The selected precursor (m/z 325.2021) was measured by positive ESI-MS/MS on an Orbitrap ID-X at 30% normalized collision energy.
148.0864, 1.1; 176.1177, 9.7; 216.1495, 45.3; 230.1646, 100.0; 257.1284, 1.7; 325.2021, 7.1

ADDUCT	[M+H]+
FORMULA	C19H24N4O
RDBE	10
SMILES	Cc1nc2c(c(N3CCCC(COc4ccncc4)C3)n1)CCC2
